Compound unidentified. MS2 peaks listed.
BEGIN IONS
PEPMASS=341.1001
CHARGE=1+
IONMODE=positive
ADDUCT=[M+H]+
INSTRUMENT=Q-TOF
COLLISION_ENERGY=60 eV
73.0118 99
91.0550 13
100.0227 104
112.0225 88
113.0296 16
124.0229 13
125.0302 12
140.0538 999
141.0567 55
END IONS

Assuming [M+H]+, what neutral mass results? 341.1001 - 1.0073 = 340.0928 Da.
93 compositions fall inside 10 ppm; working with C15H20N2O3S2 (+3.8 ppm; RDBE 7).
Annotated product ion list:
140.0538 C7H10NS+, loss of C8H11NO3S
100.0227 C4H6NS+, loss of C11H15NO3S
Taken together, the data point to 2-methoxy-5-methyl-N-[2-(4-methyl-1,3-thiazol-2-yl)propan-2-yl]benzene-1-sulfonamide (C15H20N2O3S2; COc1ccc(C)cc1S(=O)(=O)NC(C)(C)c1nc(C)cs1).
